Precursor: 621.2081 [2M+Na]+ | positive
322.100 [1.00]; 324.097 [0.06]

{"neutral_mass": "299.1092", "formula": "C16H17N3OS", "precursor_ion": "C32H34N6NaO2S2+", "instrument": "Bruker timsTOF Pro 2", "collision_energy": "stepped 20/40/60 eV", "ccs": "261.4"}
